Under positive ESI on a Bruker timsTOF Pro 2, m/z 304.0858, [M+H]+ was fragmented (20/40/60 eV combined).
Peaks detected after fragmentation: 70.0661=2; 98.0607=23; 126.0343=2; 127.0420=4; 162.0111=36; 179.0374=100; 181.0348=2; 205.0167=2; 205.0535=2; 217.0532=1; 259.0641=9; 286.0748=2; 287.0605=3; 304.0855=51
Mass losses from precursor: H3N (ammonia) to 287.0605, CH3NO (formamide (or NH3 + CO)) to 259.0641
Which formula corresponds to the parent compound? C15H14ClN3O2
Which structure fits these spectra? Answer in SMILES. O=C1CCCC(C(=O)Nc2ccc3ccc(Cl)cc3n2)N1
